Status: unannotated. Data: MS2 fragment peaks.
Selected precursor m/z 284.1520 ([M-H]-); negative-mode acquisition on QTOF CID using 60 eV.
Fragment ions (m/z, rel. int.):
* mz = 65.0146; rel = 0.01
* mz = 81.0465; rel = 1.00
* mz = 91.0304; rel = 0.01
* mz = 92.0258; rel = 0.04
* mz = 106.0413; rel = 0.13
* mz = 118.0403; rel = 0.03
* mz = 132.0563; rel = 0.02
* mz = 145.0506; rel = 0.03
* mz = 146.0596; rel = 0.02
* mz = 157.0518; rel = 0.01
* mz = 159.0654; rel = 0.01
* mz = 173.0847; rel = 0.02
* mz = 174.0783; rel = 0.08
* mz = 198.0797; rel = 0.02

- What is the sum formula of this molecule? C15H19N5O
- Best-matching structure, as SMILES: Cc1nccn1-c1cncc(NC2CCOC2C2CC2)n1
